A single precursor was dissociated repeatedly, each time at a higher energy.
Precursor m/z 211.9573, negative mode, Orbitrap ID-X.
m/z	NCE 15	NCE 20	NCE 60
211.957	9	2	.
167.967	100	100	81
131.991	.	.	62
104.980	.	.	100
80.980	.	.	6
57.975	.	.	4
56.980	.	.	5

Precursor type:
[M-H]-
Fragment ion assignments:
167.967 C7H3ClNS-; 131.991 C7H2NS-
Formula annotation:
C8H4ClNO2S
Compound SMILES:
O=C(O)c1csc2ncc(Cl)cc12
